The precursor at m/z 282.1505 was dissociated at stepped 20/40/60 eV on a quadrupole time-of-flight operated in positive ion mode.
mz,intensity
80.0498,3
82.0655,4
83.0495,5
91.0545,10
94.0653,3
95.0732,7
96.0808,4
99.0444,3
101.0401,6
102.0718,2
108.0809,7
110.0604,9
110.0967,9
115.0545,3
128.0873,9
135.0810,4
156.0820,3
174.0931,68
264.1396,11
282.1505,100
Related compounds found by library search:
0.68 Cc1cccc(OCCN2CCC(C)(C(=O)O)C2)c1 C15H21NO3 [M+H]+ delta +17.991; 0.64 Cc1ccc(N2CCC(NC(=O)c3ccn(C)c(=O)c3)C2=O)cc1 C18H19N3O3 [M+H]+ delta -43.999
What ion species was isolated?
[M+H]+
Neutral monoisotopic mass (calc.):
281.1427
Formula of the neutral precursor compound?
C15H20FNO3
Determine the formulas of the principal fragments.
264.1396 C15H19FNO2+; 174.0931 C8H13FNO2+; 128.0873 C7H11FN+; 110.0967 C7H12N+; 110.0604 C6H8NO+; 108.0809 C7H10N+; 95.0732 C6H9N+; 91.0545 C7H7+
functional_groups:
carboxylic acid, tertiary amine, benzene ring, pyrrolidine
Structure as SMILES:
Cc1cccc(OCCN2CCC(CF)(C(=O)O)C2)c1
Exam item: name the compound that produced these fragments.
3-(fluoromethyl)-1-[2-(3-methylphenoxy)ethyl]pyrrolidine-3-carboxylic acid
